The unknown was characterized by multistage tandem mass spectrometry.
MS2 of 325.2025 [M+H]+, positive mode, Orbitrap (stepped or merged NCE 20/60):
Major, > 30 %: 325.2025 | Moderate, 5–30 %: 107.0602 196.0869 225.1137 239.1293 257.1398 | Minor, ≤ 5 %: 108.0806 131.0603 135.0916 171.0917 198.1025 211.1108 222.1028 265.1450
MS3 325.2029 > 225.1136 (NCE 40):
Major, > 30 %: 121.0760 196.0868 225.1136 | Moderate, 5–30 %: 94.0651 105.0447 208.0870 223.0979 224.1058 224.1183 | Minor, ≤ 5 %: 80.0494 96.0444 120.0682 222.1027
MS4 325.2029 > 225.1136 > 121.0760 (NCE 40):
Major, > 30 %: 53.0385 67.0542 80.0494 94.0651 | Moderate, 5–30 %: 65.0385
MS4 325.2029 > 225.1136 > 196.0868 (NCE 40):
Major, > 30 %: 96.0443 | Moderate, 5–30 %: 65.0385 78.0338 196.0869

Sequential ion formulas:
C19H25N4O+ -(C6H12O)-> C13H13N4+ -(C6H4N2)-> C7H9N2+
C19H25N4O+ -(C6H12O)-> C13H13N4+ -(CH3N)-> C12H10N3+
What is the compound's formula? C19H24N4O
Give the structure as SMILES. CC(C)C1CN(c2nc(-c3ccccn3)nc3c2CCC3)CCO1
